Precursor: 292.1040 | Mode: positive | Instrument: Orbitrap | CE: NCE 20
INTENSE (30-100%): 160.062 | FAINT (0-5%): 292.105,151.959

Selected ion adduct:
[M+H]+
Empirical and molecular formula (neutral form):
C12H13N5O4
Annotate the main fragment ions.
160.062 C7H6N5+
Can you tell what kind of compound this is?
Nucleosides, nucleotides, and analogues / Pyrrolopyrimidine nucleosides and nucleotides
NP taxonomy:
Carbohydrates > Nucleosides > Purine nucleos(t)ides
Structural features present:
alcohol; nitrile; pyrimidine
Name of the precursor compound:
Toyocamycin
Proposed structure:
N#Cc1cn(C2OC(CO)C(O)C2O)c2ncnc(N)c12
